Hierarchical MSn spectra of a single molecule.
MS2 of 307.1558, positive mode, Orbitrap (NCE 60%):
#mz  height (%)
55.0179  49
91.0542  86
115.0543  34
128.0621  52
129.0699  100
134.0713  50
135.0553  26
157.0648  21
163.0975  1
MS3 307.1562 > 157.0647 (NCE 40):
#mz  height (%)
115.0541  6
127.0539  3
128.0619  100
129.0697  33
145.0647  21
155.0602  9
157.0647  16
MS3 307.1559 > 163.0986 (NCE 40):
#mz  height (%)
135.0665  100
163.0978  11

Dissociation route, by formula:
C18H19N4O+ -(C7H10N4)-> C11H9O+
Question: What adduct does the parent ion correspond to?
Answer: [M+H]+
Question: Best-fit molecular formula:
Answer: C18H18N4O
Question: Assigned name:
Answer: rac-4-methyl-6-{[(2R,3S)-6-oxo-2-phenylpiperidin-3-yl]amino}pyridine-3-carbonitrile
Question: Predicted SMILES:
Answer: Cc1cc(NC2CCC(=O)NC2c2ccccc2)ncc1C#N
